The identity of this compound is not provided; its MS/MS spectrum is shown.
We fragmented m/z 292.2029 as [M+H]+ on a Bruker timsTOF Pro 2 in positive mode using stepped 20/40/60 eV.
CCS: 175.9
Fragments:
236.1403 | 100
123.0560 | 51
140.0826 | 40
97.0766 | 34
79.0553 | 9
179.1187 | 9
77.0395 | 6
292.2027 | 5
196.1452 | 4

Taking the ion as [M+H]+, the neutral mass is 292.2029 - 1.0073 = 291.1956 Da.
Formula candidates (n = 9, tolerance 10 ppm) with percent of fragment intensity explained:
C9H25N9S +0.9 ppm, 58%
C14H30NO3P -2.4 ppm, 41%
C16H25N3O2 +3.3 ppm, 100%
C11H26ClN7 +6.2 ppm, 77%
C9H22FN9O +8.5 ppm, 77%
m/z 140.0826 fits C16H25N3O2 (as C6H10N3O+) and rules out C11H26ClN7.
Chosen: C16H25N3O2. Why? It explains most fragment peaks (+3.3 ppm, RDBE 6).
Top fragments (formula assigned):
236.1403 C12H18N3O2+, loss of butene (C4H8)
140.0826 C6H10N3O+, loss of C10H16O
123.0560 C6H7N2O+, loss of C10H19NO
97.0766 C5H9N2+, loss of C11H17NO2
79.0553 C6H7+, loss of C10H19N3O2
Bond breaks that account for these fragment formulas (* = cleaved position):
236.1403 *n1nc(C)c(C(=O)NC2C=CC(CO)C2)c1C
140.0826 *NC(=O)c1c(C)nn(*)c1C
123.0560 *C(=O)c1c(C)nn(*)c1C
97.0766 *c1c(C)nn(*)c1C
Conclusion: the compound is C1(NC(=O)c2c(C)nn(C(C)(C)C)c2C)C=CC(CO)C1, formula C16H25N3O2.
